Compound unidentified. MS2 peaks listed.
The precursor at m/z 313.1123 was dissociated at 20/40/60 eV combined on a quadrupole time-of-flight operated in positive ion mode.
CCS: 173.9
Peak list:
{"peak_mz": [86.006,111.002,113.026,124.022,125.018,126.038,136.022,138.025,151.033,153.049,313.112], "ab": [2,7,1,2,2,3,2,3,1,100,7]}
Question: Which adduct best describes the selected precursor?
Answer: [M+H]+
Question: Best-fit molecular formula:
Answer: C16H16N4OS
Question: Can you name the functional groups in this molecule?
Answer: benzene ring; pyrrolidine; thiazole
Question: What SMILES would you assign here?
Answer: C1CCN(c2nccs2)C1c1nc(-c2cccc(C)c2)no1
